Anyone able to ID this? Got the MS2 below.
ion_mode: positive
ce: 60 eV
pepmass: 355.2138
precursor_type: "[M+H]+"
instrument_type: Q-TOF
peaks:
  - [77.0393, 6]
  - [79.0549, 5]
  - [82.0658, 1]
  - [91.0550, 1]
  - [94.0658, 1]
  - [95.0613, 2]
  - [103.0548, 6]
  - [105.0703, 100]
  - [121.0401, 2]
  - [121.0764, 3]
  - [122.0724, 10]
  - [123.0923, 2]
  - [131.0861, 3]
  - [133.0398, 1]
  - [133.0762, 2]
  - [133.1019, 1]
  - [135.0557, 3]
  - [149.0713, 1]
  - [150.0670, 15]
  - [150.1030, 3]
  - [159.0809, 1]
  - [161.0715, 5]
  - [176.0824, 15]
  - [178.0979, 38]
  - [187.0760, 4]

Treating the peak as [M+H]+ leaves a neutral of 355.2138 - 1.0073 = 354.2065 Da.
There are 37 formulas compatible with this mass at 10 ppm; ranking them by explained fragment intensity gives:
C20H26N4O2 +2.7 ppm, 91%
C17H27FN4O3 -0.6 ppm, 89%
C17H30N4O2S -6.8 ppm, 89%
C13H23FN10O +7.0 ppm, 89%
C20H26N4O2 (+2.7 ppm, RDBE 10) gives the best fit to the product ions.
Which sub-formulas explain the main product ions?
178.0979 C9H12N3O+, loss of C11H15NO
176.0824 C9H10N3O+, loss of C11H17NO
150.0670 C7H8N3O+, loss of C13H19NO
122.0724 C6H8N3+, loss of C14H19NO2
105.0703 C8H9+, loss of C12H18N4O2
103.0548 C8H7+, loss of C12H20N4O2
77.0393 C6H5+, loss of C14H22N4O2; phenyl
For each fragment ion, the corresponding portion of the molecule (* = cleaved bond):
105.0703 *Cc1ccccc1C
103.0548 *Cc1ccccc1C
77.0393 *c1ccccc1*
Name: 2-{1-[2-methyl-3-(2-methylphenyl)propanoyl]piperidin-4-yl}-1H-imidazole-4-carboxamide; Formula: C20H26N4O2; SMILES: Cc1ccccc1CC(C)C(=O)N1CCC(c2nc(C(N)=O)c[nH]2)CC1
